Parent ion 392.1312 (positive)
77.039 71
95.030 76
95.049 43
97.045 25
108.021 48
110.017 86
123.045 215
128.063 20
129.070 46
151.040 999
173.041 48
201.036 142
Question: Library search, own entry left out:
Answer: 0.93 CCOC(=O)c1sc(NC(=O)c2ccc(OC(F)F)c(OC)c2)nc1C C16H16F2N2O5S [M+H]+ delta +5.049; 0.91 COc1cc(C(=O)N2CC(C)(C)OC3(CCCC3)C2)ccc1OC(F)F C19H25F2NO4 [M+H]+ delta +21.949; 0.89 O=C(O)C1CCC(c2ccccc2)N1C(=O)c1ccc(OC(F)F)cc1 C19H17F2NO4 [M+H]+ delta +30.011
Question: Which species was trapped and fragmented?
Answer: [M+H]+
Question: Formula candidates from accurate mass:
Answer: C20H19F2NO5 (+2.0 ppm), C13H30NO6PS2 (-3.3 ppm), C20H22FNO4S (-3.7 ppm), C10H20ClF6N5O2 (+7.5 ppm), C13H20Cl2FN9 (+9.3 ppm); 127 CHNOPSFCl formulas within 10 ppm
Question: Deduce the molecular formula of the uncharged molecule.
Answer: C20H19F2NO5
Question: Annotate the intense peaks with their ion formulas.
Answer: 201.036 C9H7F2O3+; 173.041 C8H7F2O2+; 77.039 C6H5+
Question: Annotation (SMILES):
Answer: c1ccc(C2CCC(C(=O)O)N2C(=O)c2ccc(OC(F)F)c(OC)c2)cc1
Question: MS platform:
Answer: Bruker timsTOF Pro 2
Question: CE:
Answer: 60 eV
Question: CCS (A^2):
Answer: 183.3
